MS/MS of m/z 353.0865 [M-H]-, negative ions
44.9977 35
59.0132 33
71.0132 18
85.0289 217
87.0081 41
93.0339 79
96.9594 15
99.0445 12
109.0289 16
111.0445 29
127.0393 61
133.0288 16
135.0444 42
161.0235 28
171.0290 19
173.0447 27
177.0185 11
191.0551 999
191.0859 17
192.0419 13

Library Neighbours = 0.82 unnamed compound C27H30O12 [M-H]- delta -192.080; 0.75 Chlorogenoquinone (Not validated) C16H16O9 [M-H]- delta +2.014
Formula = C16H18O9
Class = Alcohols and polyols
Smiles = C1C(O)C(O)C(O)CC1(OC(=O)C=Cc1ccc(O)c(O)c1)C(=O)O
Name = 1-Caffeoylquinic acid
Reported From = Morus alba, Cynara cardunculus, Xanthium strumarium
Instrument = Orbitrap ID-X
Collision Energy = NCE 60
